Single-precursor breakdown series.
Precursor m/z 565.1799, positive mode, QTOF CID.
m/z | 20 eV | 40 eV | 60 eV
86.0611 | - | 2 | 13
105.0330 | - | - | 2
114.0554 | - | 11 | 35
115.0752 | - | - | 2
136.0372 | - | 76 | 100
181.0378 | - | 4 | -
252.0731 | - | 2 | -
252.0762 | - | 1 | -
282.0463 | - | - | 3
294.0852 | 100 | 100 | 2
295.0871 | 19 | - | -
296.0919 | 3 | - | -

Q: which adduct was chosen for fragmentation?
[2M+Na]+
From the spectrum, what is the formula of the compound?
C14H13N3O3
Enter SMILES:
CC(=O)N(C)Cc1nc(-c2cc3ccccc3o2)no1
